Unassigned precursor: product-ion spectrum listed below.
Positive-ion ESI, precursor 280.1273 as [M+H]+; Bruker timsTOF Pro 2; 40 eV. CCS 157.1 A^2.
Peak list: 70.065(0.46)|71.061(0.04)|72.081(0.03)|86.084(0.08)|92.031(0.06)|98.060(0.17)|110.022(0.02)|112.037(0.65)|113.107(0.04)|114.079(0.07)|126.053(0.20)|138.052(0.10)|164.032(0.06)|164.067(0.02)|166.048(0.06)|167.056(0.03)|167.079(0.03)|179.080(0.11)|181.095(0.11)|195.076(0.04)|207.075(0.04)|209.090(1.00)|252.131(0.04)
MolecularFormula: C11H16F3N3O2. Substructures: lactam, tertiary amine, piperazine, trifluoromethyl. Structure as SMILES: CC1C(=O)NCCN1C1CCN(CC(F)(F)F)C1=O.
